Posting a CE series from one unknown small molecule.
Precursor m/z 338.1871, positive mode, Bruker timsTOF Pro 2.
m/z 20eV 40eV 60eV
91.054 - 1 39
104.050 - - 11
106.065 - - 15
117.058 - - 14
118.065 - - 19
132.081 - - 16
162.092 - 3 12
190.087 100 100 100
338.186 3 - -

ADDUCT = [M+H]+
FRAGMENTS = 190.087 C11H12NO2+; 162.092 C10H12NO+; 132.081 C9H10N+; 118.065 C8H8N+; 117.058 C8H7N+; 106.065 C7H8N+; 104.050 C7H6N+
FORMULA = C20H23N3O2
SMILES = O=C(c1ccc(N2CCOCC2)cc1)N(Cc1ccccn1)C1CC1
NAME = N-cyclopropyl-4-(morpholin-4-yl)-N-[(pyridin-2-yl)methyl]benzamide
